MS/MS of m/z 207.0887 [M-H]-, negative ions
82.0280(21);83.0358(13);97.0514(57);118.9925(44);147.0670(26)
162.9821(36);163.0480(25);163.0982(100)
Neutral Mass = 208.0960
Formula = C9H12N4O2
Precursor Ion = C9H11N4O2-
Fragments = 163.0982 C8H11N4-; 147.0670 C7H7N4-; 97.0514 C3H5N4-; 83.0358 C2H3N4-; 82.0280 C2H2N4-
Instrument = Orbitrap ID-X
Collision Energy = NCE 30
